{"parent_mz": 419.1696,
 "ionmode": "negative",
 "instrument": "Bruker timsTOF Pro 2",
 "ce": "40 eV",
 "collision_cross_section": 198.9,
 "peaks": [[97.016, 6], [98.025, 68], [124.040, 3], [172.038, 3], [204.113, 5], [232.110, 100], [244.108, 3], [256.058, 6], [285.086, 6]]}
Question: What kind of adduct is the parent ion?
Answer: [M-H]-
Question: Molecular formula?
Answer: C21H23F3N4O2
Question: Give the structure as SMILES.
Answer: Cn1ncc2c1CCCC2NC(=O)C1CC(=O)N(Cc2cccc(C(F)(F)F)c2)C1
